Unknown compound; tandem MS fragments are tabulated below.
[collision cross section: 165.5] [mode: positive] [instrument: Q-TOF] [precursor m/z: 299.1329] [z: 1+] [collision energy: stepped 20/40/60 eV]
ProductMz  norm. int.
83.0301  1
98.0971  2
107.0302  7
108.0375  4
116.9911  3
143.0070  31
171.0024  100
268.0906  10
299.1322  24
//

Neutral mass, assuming [M+H]+: 299.1329 - 1.0073 = 298.1256 Da.
Accurate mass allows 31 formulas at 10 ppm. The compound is C15H20ClFN2O (+2.7 ppm, 6 rings plus double bonds).
Given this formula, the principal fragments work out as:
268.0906 C14H16ClFNO+, loss of methylamine (CH5N)
171.0024 C8H5ClFO+, loss of C7H16N2
143.0070 C7H5ClF+, loss of C8H16N2O
108.0375 C7H5F+, loss of C8H16ClN2O
107.0302 C7H4F+, loss of C8H17ClN2O
These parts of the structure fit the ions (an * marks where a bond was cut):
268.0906 *CC1CCN(C(=O)c2cc(C)c(F)cc2Cl)CC1
171.0024 *C(=O)c1cc(C)c(F)cc1Cl
143.0070 *c1cc(C)c(F)cc1Cl
108.0375 *c1cc(C)c(F)cc1*
We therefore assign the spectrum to CNCC1CCN(C(=O)c2cc(C)c(F)cc2Cl)CC1, a compound of formula C15H20ClFN2O.
